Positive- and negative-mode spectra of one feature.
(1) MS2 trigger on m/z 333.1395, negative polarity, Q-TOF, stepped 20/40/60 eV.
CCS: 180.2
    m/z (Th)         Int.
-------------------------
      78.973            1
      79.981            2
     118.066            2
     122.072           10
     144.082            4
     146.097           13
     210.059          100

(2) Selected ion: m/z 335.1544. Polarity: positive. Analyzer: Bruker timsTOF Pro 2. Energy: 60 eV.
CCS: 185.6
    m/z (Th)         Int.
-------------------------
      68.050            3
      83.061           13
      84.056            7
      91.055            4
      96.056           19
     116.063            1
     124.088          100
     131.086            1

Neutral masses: 334.1468 from 333.1395 as [M-H]-, 334.1471 from 335.1544 as [M+H]+.
1. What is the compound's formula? C16H22N4O2S
2. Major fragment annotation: from the [M-H]- precursor, 210.059 C10H12NO2S-, 122.072 C6H8N3-
3. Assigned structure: Cc1nc(C(C)(C)NS(=O)(=O)c2ccc3c(c2)CCCC3)n[nH]1
4. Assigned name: N-[2-(5-methyl-1H-1,2,4-triazol-3-yl)propan-2-yl]-5,6,7,8-tetrahydronaphthalene-2-sulfonamide
